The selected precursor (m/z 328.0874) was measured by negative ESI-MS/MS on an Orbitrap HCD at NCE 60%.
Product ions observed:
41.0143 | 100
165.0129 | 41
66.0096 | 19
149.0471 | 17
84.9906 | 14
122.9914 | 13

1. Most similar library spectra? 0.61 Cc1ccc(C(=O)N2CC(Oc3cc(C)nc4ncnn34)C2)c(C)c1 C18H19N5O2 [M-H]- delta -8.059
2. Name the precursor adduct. [M-H]-
3. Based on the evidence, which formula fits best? C15H15N5O2S
4. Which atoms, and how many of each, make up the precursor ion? C15H14N5O2S-
5. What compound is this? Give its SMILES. Cc1cc(OC2CN(C(=O)Cc3ccsc3)C2)n2ncnc2n1
6. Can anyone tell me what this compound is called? 1-[3-({5-methyl-[1,2,4]triazolo[1,5-a]pyrimidin-7-yl}oxy)azetidin-1-yl]-2-(thiophen-3-yl)ethan-1-one
